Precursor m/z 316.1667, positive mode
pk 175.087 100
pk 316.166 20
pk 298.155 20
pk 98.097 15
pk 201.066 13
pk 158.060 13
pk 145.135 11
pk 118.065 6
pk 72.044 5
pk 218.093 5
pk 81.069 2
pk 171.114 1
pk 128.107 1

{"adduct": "[M+H]+", "candidate_formulas": "C11H27Cl2N5O (+0.5 ppm), C17H21N3O3 (+3.6 ppm), C12H27F2N3S2 (-6.4 ppm); 33 CHNOPSFCl formulas within 10 ppm", "formula": "C17H21N3O3", "fragments": "298.155 C17H20N3O2+; 201.066 C11H9N2O2+; 175.087 C10H11N2O+; 158.060 C10H8NO+; 98.097 C6H12N+", "neutral_losses": "H2O (water) to 298.155", "name": "1-(4-hydroxycyclohexyl)-3-[(3-phenyl-1,2-oxazol-5-yl)methyl]urea", "smiles": "O=C(NCc1cc(-c2ccccc2)no1)NC1CCC(O)CC1", "instrument": "Bruker timsTOF Pro 2", "collision_energy": "20 eV", "ccs": "182.8"}
